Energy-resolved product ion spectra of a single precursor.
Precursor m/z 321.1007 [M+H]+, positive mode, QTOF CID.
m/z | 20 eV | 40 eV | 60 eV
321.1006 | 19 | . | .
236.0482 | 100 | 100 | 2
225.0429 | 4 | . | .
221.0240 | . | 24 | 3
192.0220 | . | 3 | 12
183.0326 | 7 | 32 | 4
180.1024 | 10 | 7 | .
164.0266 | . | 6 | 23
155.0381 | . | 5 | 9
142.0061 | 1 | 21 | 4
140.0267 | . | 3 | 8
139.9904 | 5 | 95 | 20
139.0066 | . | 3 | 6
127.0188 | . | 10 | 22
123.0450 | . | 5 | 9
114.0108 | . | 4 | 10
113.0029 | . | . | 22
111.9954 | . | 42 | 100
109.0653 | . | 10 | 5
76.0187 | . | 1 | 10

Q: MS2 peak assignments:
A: 192.0220 C10H7ClNO+; 183.0326 C8H8ClN2O+; 180.1024 C10H14NO2+; 142.0061 C6H5ClNO+; 139.9904 C6H3ClNO+; 114.0108 C5H5ClN+; 111.9954 C5H3ClN+; 109.0653 C7H9O+
Q: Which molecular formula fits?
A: C16H17ClN2O3
Q: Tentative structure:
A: C1(c2ccc(CC)o2)COCCN1C(=O)c1cncc(Cl)c1
